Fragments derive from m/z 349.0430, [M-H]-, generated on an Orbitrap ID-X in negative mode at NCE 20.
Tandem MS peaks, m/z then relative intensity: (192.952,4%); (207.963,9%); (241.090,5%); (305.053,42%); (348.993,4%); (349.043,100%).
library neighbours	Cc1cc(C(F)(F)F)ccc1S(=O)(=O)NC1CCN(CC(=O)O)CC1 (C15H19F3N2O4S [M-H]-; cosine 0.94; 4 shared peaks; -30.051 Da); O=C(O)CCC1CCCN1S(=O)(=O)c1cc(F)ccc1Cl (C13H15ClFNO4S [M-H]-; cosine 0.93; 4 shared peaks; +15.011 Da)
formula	C13H16ClFN2O4S
name	2-[4-(3-chloro-5-fluorobenzenesulfonamido)piperidin-1-yl]acetic acid
smiles	O=C(O)CN1CCC(NS(=O)(=O)c2cc(F)cc(Cl)c2)CC1
